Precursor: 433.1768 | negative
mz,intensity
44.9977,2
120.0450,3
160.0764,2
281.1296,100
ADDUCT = [M+HCOO]-
NEUTRAL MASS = 388.1787
FORMULA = C24H24N2O3
RDBE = 14
SMILES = CN(Cc1ccc(O)cc1)C(=O)CC(NC(=O)c1ccccc1)c1ccccc1
INSTRUMENT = Orbitrap ID-X
COLLISION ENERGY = NCE 20
